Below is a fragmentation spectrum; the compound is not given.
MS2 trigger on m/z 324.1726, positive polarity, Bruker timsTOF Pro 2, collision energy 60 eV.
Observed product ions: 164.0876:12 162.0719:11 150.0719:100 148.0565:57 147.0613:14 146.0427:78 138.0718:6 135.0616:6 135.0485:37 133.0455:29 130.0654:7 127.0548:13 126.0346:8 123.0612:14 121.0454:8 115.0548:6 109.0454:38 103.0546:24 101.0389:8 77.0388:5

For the [M+H]+ case the neutral comes to 324.1726 - 1.0073 = 323.1653 Da.
The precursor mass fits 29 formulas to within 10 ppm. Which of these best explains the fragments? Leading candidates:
C16H22FN3O3 +2.5 ppm, 81%
C14H19F2N7 -5.2 ppm, 83%
C21H22FNO -10.0 ppm, 83%
Fragment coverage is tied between C16H22FN3O3 and C14H19F2N7; the assignment is C16H22FN3O3 (+2.5 ppm, RDBE 7).
Annotated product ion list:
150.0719 C9H9FN+, loss of C7H14N2O3
148.0565 C9H7FN+, loss of C7H16N2O3
135.0485 C8H6FN+, loss of C8H17N2O3
133.0455 C9H6F+, loss of C7H17N3O3
109.0454 C7H6F+, loss of C9H17N3O3; fluorobenzyl
Fragment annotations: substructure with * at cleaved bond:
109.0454 *C(*)c1cccc(F)c1
Solution: 3-ethyl-1-{2-[2-(3-fluorophenyl)morpholin-4-yl]propanoyl}urea (C16H22FN3O3), SMILES CCNC(=O)NC(=O)C(C)N1CCOC(c2cccc(F)c2)C1.
